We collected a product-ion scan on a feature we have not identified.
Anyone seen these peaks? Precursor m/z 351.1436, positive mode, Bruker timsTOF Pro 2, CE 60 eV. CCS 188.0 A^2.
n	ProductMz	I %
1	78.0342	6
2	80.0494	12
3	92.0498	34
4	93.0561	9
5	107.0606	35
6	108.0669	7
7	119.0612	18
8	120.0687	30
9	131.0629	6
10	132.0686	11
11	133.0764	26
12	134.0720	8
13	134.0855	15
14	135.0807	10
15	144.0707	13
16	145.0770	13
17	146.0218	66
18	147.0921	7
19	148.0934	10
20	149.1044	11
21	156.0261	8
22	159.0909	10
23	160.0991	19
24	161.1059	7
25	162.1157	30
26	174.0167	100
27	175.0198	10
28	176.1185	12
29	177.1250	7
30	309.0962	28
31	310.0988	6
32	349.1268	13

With [M+H]+ as the ion type, we get M = 351.1436 - 1.0073 = 350.1363.
Accurate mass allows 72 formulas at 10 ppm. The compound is C17H17F3N4O (+2.5 ppm, 10 rings plus double bonds).
Reading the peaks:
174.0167 C7H3F3NO+, loss of C10H15N3
146.0218 C6H3F3N+, loss of C11H15N3O
120.0687 C7H8N2+, loss of C10H10F3N2O
107.0606 C6H7N2+, loss of C11H11F3N2O
92.0498 C6H6N+, loss of C11H12F3N3O
Which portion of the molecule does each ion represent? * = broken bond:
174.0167 *C(=O)c1ccc(C(F)(F)F)nc1
146.0218 *c1ccc(C(F)(F)F)nc1
107.0606 *NCc1ccnc(*)c1
92.0498 *Cc1ccnc(*)c1
Which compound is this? N-{[2-(pyrrolidin-1-yl)pyridin-4-yl]methyl}-6-(trifluoromethyl)pyridine-3-carboxamide, C17H17F3N4O, SMILES O=C(NCc1ccnc(N2CCCC2)c1)c1ccc(C(F)(F)F)nc1.
